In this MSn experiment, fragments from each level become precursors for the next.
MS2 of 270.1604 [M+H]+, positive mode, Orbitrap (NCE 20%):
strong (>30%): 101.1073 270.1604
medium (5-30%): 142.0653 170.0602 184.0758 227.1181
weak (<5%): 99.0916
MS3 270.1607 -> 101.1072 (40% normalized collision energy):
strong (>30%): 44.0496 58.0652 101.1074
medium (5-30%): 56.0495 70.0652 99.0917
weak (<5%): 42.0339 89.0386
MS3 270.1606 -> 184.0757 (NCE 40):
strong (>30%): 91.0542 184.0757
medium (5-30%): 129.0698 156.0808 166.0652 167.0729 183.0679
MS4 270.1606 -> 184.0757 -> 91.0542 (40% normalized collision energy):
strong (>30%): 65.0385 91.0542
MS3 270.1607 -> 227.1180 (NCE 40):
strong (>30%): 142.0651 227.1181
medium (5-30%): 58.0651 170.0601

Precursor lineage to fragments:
C16H20N3O+ -(C11H7NO)-> C5H13N2+
C16H20N3O+ -(C4H10N2)-> C12H10NO+
C16H20N3O+ -(C2H5N)-> C14H15N2O+
- Formula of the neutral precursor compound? C16H19N3O
- Assigned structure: CN1CCN(C(=O)Cc2cccc3ncccc23)CC1
